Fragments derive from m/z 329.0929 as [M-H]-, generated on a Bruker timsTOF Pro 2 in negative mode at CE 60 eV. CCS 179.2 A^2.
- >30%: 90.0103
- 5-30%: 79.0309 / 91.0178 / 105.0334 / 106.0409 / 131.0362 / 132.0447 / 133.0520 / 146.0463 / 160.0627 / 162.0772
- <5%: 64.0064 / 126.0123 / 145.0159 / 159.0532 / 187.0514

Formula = C15H15ClN6O
Smiles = N(C)(CC(=O)Nc1ccc(Cl)cc1)c1ncnc2c1cnn2C
